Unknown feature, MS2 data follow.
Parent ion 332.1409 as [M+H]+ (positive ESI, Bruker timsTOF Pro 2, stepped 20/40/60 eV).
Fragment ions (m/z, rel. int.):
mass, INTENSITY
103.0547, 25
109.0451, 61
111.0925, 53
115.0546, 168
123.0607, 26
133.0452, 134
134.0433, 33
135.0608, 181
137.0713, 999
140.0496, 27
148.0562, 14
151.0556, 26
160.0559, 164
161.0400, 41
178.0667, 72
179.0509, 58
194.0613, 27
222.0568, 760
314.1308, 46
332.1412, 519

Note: [M+H]+ assumed; M = 332.1409 - 1.0073 = 331.1336 Da.
Within 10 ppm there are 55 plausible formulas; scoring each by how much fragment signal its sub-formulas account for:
C10H18FN9OS -0.9 ppm, 93%
C17H18FN3O3 +1.2 ppm, 97%
C11H19FN7O2P +4.3 ppm, 68%
C10H15F2N9O2 +5.9 ppm, 69%
Looks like C17H18FN3O3 is the answer: fragments fit, +1.2 ppm, RDBE 10.
Explained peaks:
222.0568 C11H9FNO3+, loss of C6H10N2
160.0559 C10H7FN+, loss of C7H12N2O3
137.0713 C7H9N2O+, loss of C10H10FNO2
135.0608 C9H8F+, loss of C8H11N3O3
115.0546 C9H7+, loss of C8H12FN3O3
The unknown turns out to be 5-fluoro-2-(1,3,5-trimethyl-1H-pyrazole-4-carbonyl)-1,2,3,4-tetrahydroisoquinoline-8-carboxylic acid; its formula is C17H18FN3O3 and its SMILES is Cc1nn(C)c(C)c1C(=O)N1CCc2c(F)ccc(C(=O)O)c2C1.
